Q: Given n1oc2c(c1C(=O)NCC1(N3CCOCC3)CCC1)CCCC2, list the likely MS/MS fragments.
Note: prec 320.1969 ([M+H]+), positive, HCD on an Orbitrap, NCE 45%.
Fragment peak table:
# m/z, Relative intensity
205.1333, 37
188.1067, 40
168.0653, 100
167.0813, 57
122.0597, 48
88.0754, 88
84.0805, 56
67.0540, 36
